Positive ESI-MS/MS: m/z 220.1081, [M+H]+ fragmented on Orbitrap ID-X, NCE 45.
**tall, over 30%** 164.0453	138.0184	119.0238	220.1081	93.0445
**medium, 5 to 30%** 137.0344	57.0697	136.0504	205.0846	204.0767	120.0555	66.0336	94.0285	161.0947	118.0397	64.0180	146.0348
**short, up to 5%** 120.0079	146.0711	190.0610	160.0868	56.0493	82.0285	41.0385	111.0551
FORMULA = C11H13N3O2
SMILES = n1nc(C(C)(C)C)n2cc(C(=O)O)ccc12
